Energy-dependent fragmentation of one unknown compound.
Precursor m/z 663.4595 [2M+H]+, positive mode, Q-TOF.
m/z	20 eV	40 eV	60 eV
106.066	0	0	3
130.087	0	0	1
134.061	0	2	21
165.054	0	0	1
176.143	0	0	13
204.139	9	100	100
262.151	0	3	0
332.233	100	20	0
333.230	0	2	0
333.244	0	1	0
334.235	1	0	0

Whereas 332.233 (C19H30N3O2+) is the most intense fragment under gentle conditions, 204.139 (C13H18NO+) prevails under harsh ones.
Can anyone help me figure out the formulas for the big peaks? 332.233 C19H30N3O2+; 204.139 C13H18NO+; 176.143 C12H18N+; 134.061 C8H8NO+. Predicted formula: C19H29N3O2. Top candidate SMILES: Cc1c(NC(C)C(C)C)cccc1C(=O)NC1CCC(=O)N(C)C1.
